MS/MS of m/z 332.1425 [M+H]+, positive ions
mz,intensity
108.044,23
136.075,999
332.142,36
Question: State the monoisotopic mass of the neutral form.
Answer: 331.1354
Question: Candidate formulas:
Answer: C17H21N3O2S (-0.7 ppm), C14H25ClF3NS (+1.2 ppm), C10H21N9S2 (-2.7 ppm), C18H22NO3P (+4.5 ppm); 26 CHNOPSFCl formulas within 5 ppm
Question: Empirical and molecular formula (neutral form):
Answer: C17H21N3O2S
Question: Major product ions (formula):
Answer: 136.075 C8H10NO+
Question: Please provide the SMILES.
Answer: CCn1cc(CN2CCN(C(=O)c3cccs3)CC2)ccc1=O
Question: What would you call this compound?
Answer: 1-ETHYL-5-{[4-(THIOPHENE-2-CARBONYL)PIPERAZIN-1-YL]METHYL}-1,2-DIHYDROPYRIDIN-2-ONE
Question: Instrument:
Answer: Orbitrap ID-X
Question: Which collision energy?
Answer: 20% (normalized)
